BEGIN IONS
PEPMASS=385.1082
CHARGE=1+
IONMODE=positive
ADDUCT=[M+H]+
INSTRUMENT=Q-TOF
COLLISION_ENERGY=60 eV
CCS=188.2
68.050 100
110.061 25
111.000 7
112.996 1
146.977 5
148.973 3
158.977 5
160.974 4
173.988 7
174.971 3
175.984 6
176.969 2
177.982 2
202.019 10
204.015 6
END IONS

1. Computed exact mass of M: 384.1007
2. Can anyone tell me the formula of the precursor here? C18H23Cl2N2O3+
3. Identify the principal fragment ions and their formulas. 202.019 C9H10Cl2N+; 158.977 C7H5Cl2+; 146.977 C6H5Cl2+; 111.000 C6H4Cl+; 110.061 C6H8NO+; 68.050 C4H6N+
4. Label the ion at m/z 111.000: C6H4Cl+
5. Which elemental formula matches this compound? C18H22Cl2N2O3
6. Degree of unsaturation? 8
7. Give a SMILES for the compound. CCOC(=O)C(c1cc(Cl)cc(Cl)c1)N(CC)Cc1c(C)noc1C
